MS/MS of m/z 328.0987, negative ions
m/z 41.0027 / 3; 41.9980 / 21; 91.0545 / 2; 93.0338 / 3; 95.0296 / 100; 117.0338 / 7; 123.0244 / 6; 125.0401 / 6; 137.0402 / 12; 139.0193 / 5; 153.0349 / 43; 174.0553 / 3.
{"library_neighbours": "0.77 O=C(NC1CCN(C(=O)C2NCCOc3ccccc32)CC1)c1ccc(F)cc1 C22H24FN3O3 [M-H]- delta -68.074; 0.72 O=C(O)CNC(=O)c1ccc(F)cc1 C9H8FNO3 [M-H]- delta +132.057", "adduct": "[M-H]-", "formula": "C18H16FNO4", "fragments": "95.0296 C6H4F-, 41.9980 CNO-", "rdbe": "11", "smiles": "O=C(Cc1ccccc1)NCC(=O)OCC(=O)c1ccc(F)cc1", "instrument": "Orbitrap ID-X", "collision_energy": "60% (normalized)"}
